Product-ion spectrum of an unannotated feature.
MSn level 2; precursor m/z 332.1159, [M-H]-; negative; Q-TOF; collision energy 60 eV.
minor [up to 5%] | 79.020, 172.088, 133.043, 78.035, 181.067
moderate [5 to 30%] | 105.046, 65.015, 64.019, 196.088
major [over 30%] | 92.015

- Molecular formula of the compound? C18H15N5O2
- Structural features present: amide; benzene ring; furan; pyrazole
- Top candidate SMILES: c1(-c2ccco2)cc(C(=O)Nc2cccc(-c3ccnn3C)c2)n[nH]1
